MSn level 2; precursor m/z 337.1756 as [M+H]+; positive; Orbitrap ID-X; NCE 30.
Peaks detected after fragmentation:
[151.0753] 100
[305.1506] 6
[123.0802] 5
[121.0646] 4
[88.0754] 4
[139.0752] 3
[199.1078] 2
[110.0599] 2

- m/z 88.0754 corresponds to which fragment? C4H10NO+
- What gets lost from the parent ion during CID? CH4O (methanol) to 305.1506
- What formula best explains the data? C17H24N2O5
- From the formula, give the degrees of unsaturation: 7
- Please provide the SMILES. COCCN1CC(C(=O)NCc2cc(OC)ccc2OC)CC1=O
- Name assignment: N-(2,5-DIMETHOXYBENZYL)-1-(2-METHOXYETHYL)-5-OXO-3-PYRROLIDINECARBOXAMIDE
